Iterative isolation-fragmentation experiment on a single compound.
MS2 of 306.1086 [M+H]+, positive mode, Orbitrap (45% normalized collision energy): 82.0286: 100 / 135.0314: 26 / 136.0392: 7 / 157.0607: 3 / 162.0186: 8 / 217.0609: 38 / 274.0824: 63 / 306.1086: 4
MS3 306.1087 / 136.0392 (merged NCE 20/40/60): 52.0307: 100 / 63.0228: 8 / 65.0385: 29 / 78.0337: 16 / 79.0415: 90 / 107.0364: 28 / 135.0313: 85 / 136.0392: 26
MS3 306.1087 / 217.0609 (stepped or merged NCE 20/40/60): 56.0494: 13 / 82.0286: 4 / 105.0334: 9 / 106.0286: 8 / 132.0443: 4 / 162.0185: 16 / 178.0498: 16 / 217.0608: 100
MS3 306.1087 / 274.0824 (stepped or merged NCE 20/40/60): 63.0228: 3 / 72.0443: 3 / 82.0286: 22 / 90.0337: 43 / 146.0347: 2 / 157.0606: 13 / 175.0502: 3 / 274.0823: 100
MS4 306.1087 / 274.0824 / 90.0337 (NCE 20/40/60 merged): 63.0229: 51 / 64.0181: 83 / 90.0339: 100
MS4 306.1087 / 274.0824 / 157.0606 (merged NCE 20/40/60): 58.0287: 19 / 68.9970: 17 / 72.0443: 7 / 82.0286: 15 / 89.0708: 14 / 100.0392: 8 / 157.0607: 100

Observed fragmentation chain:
C14H16N3O5+, minus C7H10N2O3 gives C7H6NO2+
C14H16N3O5+, minus C3H7NO2 gives C11H9N2O3+
C14H16N3O5+, minus CH4O gives C13H12N3O4+, minus C7H8N2O4 gives C6H4N+
C14H16N3O5+, minus CH4O gives C13H12N3O4+, minus C7H3NO gives C6H9N2O3+
{"formula": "C14H15N3O5", "smiles": "COC(=O)Nc1cccc(Oc2cc(=O)n(C)c(=O)n2C)c1"}
